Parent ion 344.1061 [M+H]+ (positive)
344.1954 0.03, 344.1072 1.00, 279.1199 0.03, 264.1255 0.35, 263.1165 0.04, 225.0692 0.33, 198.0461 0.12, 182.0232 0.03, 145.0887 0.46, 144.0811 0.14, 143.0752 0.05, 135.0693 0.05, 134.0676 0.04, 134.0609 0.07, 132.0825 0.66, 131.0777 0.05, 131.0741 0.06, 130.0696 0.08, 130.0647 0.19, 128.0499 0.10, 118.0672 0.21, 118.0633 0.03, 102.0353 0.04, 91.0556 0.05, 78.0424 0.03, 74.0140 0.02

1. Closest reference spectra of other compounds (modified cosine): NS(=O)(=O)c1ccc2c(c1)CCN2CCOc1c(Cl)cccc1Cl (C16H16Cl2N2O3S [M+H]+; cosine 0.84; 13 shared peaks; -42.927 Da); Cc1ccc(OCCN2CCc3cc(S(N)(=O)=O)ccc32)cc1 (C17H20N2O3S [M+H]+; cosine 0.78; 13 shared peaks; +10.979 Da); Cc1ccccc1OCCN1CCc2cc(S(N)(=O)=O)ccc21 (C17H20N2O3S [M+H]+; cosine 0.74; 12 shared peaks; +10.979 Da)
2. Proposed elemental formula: C17H17N3O3S
3. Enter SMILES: C(CN1CCc2cc(S(N)(=O)=O)ccc21)Oc1cccc(C#N)c1
4. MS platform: Bruker timsTOF Pro 2
5. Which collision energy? 20/40/60 eV combined
6. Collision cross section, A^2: 192.1
